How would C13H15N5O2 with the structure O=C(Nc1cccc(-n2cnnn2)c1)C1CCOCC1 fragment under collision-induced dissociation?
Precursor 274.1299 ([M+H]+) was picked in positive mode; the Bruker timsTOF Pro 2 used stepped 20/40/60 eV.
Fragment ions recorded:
ProductMz	Abund	annotation
274.1300	12	C13H16N5O2+
228.1130	4
160.0511	8
134.0716	100
132.0557	41
117.0446	17
107.0607	12
105.0446	15
90.0341	8	C6H4N+
85.0650	25	C5H9O+
80.0496	8	C5H6N+
67.0546	12	C5H7+
